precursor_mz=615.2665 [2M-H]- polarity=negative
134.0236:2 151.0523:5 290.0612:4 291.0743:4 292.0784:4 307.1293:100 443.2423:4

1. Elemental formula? C15H20N2O5
2. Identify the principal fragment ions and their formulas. 307.1293 C15H19N2O5-; 151.0523 C7H7N2O2-
3. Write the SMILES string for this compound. Cn1cccc(C(=O)NCC(C(=O)O)C2CCOCC2)c1=O
4. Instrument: Bruker timsTOF Pro 2
5. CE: stepped 20/40/60 eV
6. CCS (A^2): 211.1
